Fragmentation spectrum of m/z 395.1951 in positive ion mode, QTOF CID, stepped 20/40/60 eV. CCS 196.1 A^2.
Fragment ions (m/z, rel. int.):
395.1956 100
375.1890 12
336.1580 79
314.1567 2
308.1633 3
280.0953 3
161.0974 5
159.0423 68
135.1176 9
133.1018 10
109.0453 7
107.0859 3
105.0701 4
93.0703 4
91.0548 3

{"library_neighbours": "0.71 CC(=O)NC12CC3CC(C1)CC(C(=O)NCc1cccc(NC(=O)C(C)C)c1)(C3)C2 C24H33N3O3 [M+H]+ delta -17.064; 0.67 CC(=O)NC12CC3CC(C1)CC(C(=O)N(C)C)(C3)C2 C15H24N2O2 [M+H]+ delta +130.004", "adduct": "[M+H]+", "candidate_formulas": "C18H27ClN6O2 (-1.5 ppm), C12H27F4N6O2P (+2.3 ppm), C21H25F3N2O2 (+2.6 ppm); 94 CHNOPSFCl formulas within 10 ppm", "formula": "C21H25F3N2O2", "fragments": "375.1890 C21H25F2N2O2+, 336.1580 C19H21F3NO+, 159.0423 C8H6F3+, 109.0453 C7H6F+, 93.0703 C7H9+", "smiles": "CC(=O)NC12CC3CC(C1)CC(C(=O)NCc1cccc(C(F)(F)F)c1)(C3)C2"}
